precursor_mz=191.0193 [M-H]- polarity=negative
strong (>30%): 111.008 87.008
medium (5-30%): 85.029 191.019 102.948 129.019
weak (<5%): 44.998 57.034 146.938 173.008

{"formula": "C6H8O7", "fragments": "129.019 C5H5O4-, 111.008 C5H3O3-, 87.008 C3H3O3-, 85.029 C4H5O2-, 44.998 CHO2-", "class": "Carboxylic acids and derivatives / Tricarboxylic acids and derivatives", "np_class": "Fatty acids; Fatty Acids and Conjugates", "groups": "carboxylic acid, alcohol", "smiles": "O=C(O)CC(O)(CC(=O)O)C(=O)O", "name": "citric acid", "reported_from": "Caenorhabditis elegans, Aronia melanocarpa, Vaccinium macrocarpon, among others", "instrument": "Orbitrap ID-X", "collision_energy": "20% (normalized)"}
